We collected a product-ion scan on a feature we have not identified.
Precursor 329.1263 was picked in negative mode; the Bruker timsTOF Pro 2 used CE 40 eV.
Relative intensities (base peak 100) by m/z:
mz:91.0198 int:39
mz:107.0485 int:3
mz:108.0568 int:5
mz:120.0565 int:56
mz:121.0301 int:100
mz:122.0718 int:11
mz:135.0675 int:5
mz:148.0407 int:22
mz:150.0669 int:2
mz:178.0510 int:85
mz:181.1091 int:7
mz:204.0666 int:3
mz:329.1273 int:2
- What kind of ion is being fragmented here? [M-H]-
- What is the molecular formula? C16H18N4O4
- Connectivity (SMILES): CN(CC1OCCC1c1ncn[nH]1)C(=O)c1ccc2c(c1)OCO2
- Name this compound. N-methyl-N-{[(2S,3S)-3-(1H-1,2,4-triazol-5-yl)oxolan-2-yl]methyl}-1,3-dioxaindane-5-carboxamide
